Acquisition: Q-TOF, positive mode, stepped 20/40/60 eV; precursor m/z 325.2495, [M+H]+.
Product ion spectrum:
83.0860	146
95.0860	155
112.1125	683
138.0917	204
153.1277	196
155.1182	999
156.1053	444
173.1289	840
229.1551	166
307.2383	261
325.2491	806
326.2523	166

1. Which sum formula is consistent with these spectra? C18H32N2O3
2. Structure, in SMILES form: CC1(O)CCCN(C(=O)NC2CCOC3(CCCCC3)C2)CC1
3. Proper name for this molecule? 4-hydroxy-4-methyl-N-{1-oxaspiro[5.5]undecan-4-yl}azepane-1-carboxamide
